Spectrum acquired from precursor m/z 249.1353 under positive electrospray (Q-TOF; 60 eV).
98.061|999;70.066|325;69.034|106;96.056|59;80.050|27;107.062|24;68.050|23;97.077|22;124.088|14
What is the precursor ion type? [M+H]+
Deduce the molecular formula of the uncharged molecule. C12H16N4O2
Label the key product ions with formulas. 98.061 C5H8NO+; 70.066 C4H8N+; 69.034 C4H5O+
Which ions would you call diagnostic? 70.066 = pyrrolinium (proline/pyrrolidine immonium)
Write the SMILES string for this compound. O=C1CCCN1CC(=O)N1CCCc2n[nH]cc21
